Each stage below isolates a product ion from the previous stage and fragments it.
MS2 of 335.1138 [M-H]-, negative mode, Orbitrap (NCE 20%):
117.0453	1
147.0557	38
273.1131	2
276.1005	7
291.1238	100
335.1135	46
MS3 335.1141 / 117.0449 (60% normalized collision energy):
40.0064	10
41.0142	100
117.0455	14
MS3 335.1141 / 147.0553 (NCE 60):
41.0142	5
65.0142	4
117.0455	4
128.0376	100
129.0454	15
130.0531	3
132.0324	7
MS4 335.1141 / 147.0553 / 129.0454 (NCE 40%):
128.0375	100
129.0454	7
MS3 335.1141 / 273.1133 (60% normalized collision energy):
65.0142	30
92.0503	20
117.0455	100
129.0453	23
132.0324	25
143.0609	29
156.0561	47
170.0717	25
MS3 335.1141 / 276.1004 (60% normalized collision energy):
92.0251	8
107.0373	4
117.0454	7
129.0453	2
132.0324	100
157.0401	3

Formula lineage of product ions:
C18H15N4O3-, minus CH2O3 gives C17H13N4-
C18H15N4O3-, minus C2H3O2 gives C16H12N4O-
{"formula": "C18H16N4O3", "smiles": "c1cc(Nc2ccnc(Nc3ccc(OC)cc3)n2)cc(C(=O)O)c1"}
